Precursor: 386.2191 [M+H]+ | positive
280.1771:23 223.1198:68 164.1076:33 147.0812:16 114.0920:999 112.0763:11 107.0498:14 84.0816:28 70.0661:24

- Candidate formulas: C20H27N5O3 (+1.1 ppm), C13H32FN7OS2 (+6.3 ppm), C17H28F5N3O (-8.9 ppm); 50 CHNOPSFCl formulas within 10 ppm
- Based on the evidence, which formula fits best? C20H27N5O3
- List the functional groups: tertiary amine, urea, benzene ring, morpholine, pyrazole
- Identify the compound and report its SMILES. N1(C(=O)Nc2ccn(CCN3CCOCC3)n2)Cc2ccccc2OC(C)C1
- MS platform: Bruker timsTOF Pro 2
- Collision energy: 40 eV
- CCS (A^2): 188.8
